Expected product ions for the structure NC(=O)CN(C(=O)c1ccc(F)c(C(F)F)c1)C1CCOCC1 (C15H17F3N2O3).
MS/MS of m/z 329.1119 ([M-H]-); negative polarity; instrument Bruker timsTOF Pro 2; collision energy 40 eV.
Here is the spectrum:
-----
* 98.0125 -> 11
* 126.0291 -> 5
* 134.0412 -> 6
* 145.0276 -> 14
* 162.0361 -> 100
* 183.0779 -> 8
* 184.0279 -> 8
* 201.0408 -> 19
* 214.0872 -> 18
* 216.0825 -> 6
* 226.0868 -> 5
* 234.0940 -> 35
* 246.0941 -> 4
* 266.0986 -> 4
* 287.0832 -> 6
* 289.0994 -> 14
-----
